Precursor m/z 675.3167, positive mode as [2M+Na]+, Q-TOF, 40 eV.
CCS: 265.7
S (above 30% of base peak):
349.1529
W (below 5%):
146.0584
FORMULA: C19H22N2O3
SMILES: c1(CNC(=O)c2noc3c2CCCC3)ccccc1OCC1CC1
